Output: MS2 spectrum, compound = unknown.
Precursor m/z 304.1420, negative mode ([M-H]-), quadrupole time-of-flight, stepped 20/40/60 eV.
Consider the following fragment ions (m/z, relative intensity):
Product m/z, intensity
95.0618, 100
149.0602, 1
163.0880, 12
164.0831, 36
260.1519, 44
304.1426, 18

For [M-H]- the neutral molecule weighs 304.1420 + 1.0073 = 305.1493.
Entry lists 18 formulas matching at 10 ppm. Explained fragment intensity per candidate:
C14H19N5O3 +1.6 ppm, 100%
C11H20FN5O4 -2.1 ppm, 100%
C12H24N3O4P -3.8 ppm, 100%
Fragment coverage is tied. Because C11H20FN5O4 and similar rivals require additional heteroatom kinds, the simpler C14H19N5O3 is chosen (+1.6 ppm; RDBE 8).
Fragment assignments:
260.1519 C13H18N5O-, loss of carbon dioxide (CO2)
164.0831 C8H10N3O-, loss of C6H8N2O2
163.0880 C9H11N2O-, loss of C5H7N3O2
95.0618 C5H7N2-, loss of C9H11N3O3
Likely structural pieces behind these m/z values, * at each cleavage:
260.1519 *Cn1cc(NC(=O)CC(C)n2nc(C)cc2C)cn1
163.0880 *C(=O)CC(C)n1nc(C)cc1C
95.0618 *n1nc(C)cc1C
Output: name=2-{4-[3-(3,5-dimethyl-1H-pyrazol-1-yl)butanamido]-1H-pyrazol-1-yl}acetic acid; formula=C14H19N5O3; smiles=O=C(O)Cn1cc(NC(=O)CC(C)n2nc(C)cc2C)cn1
